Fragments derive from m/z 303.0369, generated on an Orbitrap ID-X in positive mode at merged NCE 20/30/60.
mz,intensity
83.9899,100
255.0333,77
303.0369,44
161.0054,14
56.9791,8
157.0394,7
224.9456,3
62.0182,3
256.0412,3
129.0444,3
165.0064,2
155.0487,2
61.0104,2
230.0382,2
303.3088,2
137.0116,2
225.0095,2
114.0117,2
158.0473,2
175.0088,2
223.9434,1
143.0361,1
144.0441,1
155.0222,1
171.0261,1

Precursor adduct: [M+H]+
Molecular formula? C13H10N4OS2
2D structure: CSCc1nnc2sc(-c3cc4ccccc4o3)nn12
Known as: 6-(1-benzofuran-2-yl)-3-[(methylsulfanyl)methyl][1,2,4]triazolo[3,4-b][1,3,4]thiadiazole
